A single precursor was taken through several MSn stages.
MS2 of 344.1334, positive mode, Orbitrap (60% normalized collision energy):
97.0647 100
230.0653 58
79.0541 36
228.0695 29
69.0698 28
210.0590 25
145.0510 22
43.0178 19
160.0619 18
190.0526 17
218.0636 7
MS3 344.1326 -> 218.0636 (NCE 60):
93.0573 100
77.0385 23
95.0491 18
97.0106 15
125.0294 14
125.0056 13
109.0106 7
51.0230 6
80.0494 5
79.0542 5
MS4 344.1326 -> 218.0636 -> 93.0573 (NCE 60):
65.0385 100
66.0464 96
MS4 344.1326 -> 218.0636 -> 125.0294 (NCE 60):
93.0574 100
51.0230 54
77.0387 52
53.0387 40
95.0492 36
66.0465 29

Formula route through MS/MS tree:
C14H17F3N5O2+ -(C7H10O2)-> C7H7F3N5+
1. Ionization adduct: [M+H]+
2. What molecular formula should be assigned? C14H16F3N5O2
3. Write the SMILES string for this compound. C1OCCCC12CN(c1nc(C(F)(F)F)nc3nc[nH]c13)CCO2
